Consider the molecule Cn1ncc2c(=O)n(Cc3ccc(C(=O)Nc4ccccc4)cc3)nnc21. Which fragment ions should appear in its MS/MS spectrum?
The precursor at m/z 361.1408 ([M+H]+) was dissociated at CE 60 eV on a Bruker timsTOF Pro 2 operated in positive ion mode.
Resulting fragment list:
BEGIN PEAKS
77.039  36 [C6H5+]
89.039  35 [C7H5+]
90.047  100 [C7H6+]
105.034  23 [C7H5O+]
109.040  31
118.042  54
134.036  47
184.087  21
END PEAKS
